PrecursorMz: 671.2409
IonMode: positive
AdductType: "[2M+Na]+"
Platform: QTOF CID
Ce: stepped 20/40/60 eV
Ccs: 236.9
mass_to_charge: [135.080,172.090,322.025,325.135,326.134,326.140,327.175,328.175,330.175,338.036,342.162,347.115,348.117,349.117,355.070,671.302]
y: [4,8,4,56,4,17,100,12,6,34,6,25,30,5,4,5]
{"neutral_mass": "324.1256", "formula": "C14H20N4O3S", "precursor_ion": "C28H40N8NaO6S2+", "fragments": "347.115 C14H20N4NaO3S+, 135.080 C9H11O+", "smiles": "COc1cccc(Cn2nnc(C(C)(C)S(C)(=O)=O)n2)c1C"}
